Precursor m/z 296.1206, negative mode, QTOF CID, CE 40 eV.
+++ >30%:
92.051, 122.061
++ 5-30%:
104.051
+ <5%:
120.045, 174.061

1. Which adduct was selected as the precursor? [M-H]-
2. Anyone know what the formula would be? C17H16FN3O
3. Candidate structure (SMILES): c1(-c2ccc(F)cc2)n[nH]cc1CNc1cccc(CO)c1
4. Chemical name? [3-({[3-(4-fluorophenyl)-1H-pyrazol-4-yl]methyl}amino)phenyl]methanol
